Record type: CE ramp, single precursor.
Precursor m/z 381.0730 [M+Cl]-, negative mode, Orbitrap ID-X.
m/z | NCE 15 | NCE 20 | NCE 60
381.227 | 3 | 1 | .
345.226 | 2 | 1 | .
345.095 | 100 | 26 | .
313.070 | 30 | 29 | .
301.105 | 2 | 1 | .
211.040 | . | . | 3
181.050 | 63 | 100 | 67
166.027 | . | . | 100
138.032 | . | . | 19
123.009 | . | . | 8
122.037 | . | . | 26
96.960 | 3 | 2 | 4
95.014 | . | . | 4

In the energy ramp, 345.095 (C18H17O7-) starts as the base peak and 166.027 (C8H6O4-) ends as it.
FRAGMENTS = 345.095 C18H17O7-, 313.070 C17H13O6-, 181.050 C9H9O4-, 166.027 C8H6O4-, 138.032 C7H6O3-, 122.037 C7H6O2-
FORMULA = C18H18O7
SMILES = COC(=O)c1cc(O)cc(OC)c1C(=O)c1c(O)cc(C)cc1OC
NAME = Monomethylsulochrin
